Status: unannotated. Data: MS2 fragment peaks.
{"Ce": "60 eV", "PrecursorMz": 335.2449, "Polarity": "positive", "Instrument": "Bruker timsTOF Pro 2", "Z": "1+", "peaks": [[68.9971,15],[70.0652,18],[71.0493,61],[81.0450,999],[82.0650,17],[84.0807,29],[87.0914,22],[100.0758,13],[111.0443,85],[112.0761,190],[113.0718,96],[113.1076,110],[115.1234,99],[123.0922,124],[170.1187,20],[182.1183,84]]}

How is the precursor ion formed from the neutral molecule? [M+H]+. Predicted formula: C18H30N4O2. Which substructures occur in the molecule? amide, tertiary amine, imidazole. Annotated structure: CC(C)n1ccnc1CN1CCCN(C(=O)CC2CCCO2)CC1.
